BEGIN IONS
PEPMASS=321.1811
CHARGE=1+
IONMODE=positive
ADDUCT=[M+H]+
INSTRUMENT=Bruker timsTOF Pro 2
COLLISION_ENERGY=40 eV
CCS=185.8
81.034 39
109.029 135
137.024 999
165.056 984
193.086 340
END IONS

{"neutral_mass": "320.1736", "formula": "C17H24N2O4", "rdbe": "7", "name": "3,4-diethoxy-N-(1-methyl-6-oxopiperidin-3-yl)benzamide", "smiles": "CCOc1cc(C(=O)NC2CCC(=O)N(C)C2)ccc1OCC"}
